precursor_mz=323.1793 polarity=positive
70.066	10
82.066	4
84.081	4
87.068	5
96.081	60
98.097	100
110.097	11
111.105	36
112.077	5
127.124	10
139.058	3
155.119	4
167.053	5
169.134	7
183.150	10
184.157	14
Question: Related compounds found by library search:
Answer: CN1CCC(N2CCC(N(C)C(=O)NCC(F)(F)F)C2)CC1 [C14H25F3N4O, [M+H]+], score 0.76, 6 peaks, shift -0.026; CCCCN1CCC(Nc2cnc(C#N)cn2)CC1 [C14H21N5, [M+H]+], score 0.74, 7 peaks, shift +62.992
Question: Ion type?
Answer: [M+H]+
Question: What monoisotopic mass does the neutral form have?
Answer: 322.1715
Question: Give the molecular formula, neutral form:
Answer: C17H26N2O2S
Question: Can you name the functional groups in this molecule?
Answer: amide, tertiary amine, thioether, benzene ring, piperidine
Question: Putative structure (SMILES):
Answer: CSc1ccc(OC(C)C(=O)NCC2CCCN(C)C2)cc1
Question: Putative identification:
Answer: N-[(1-methylpiperidin-3-yl)methyl]-2-[4-(methylsulfanyl)phenoxy]propanamide
Question: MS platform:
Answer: Bruker timsTOF Pro 2
Question: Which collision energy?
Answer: 40 eV
Question: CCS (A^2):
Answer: 170.4
